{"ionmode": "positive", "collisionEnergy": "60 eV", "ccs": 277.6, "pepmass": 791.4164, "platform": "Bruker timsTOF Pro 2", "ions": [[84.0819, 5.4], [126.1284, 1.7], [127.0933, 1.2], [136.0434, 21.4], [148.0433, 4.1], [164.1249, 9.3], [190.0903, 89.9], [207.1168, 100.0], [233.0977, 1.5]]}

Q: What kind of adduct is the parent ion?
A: [2M+H]+
Q: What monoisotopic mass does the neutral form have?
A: 395.2054
Q: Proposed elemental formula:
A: C17H31F2N3O3S
Q: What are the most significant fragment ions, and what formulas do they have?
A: 164.1249 C8H16F2N+, 84.0819 C5H10N+
Q: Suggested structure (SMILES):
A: CCCS(=O)(=O)N1CCC(NC(=O)NC(C)C2CCC(F)(F)CC2)CC1
